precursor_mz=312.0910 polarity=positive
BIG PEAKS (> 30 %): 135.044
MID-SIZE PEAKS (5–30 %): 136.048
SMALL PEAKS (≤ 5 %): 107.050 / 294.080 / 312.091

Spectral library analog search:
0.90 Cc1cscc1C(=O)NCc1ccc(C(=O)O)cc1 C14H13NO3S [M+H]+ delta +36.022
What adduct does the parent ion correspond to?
[M+H]+
Suggest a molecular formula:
C14H17NO5S
Parent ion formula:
C14H18NO5S+
SMILES:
c1cc(CN(C)C(=O)C2CCCS2(=O)=O)ccc1C(=O)O
MS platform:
Bruker timsTOF Pro 2
CE:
20 eV
CCS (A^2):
173.6
